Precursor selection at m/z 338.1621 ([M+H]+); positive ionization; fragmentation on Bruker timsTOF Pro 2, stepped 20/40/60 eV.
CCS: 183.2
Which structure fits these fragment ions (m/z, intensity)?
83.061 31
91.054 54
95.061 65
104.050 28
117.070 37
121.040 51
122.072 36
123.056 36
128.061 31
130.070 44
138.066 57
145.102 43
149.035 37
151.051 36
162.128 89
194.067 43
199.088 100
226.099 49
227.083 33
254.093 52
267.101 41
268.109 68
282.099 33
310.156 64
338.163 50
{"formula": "C18H19N5O2", "precursor_ion": "C18H20N5O2+", "name": "N-(2,2-dimethyl-1-phenylcyclopropyl)-6-methyl-4-oxo-4H,5H-[1,2,3]triazolo[1,5-a]pyrazine-3-carboxamide", "smiles": "Cc1cn2nnc(C(=O)NC3(c4ccccc4)CC3(C)C)c2c(=O)[nH]1"}
